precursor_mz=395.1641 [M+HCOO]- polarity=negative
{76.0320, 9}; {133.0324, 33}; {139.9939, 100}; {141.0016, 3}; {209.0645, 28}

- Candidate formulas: C16H28FO5P (+0.2 ppm), C13H27ClN6OS (+1.0 ppm), C18H26N2O3S (-1.5 ppm), C12H25F3N2O6 (-1.6 ppm); 56 CHNOPSFCl formulas within 10 ppm
- Determine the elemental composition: C18H26N2O3S
- Precursor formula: C19H27N2O5S-
- Which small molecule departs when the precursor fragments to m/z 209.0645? C8H14N2O3
- Structure, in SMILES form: O=C(NCCC1CCNC1)c1ccc(S(=O)(=O)C2CCCC2)cc1
- Which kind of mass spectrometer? Bruker timsTOF Pro 2
- Which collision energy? 60 eV
- Collision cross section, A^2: 200.1
